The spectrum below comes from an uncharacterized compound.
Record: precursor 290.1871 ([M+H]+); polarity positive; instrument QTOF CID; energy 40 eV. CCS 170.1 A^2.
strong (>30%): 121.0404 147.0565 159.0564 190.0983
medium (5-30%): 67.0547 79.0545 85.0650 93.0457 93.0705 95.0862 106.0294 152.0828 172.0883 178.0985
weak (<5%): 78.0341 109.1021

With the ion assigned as [M+H]+, the free molecule has mass 290.1871 - 1.0073 = 289.1798.
Of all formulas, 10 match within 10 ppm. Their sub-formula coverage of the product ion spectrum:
C9H23N9S +0.4 ppm, 21%
C16H23N3O2 +2.8 ppm, 100%
C11H24ClN7 +5.7 ppm, 82%
C9H20FN9O +8.1 ppm, 36%
Consensus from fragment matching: C16H23N3O2 (+2.8 ppm error, RDBE 7).
Product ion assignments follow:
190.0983 C10H12N3O+, loss of C6H12O
159.0564 C9H7N2O+, loss of C7H17NO
147.0565 C8H7N2O+, loss of C8H17NO
121.0404 C6H5N2O+, loss of C10H19NO
106.0294 C6H4NO+, loss of C10H20N2O
95.0862 C7H11+, loss of C9H13N3O2
93.0705 C7H9+, loss of C9H15N3O2
Best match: CNC(=O)c1cccnc1NC1CCOC2(CCCC2)C1 [C16H23N3O2]
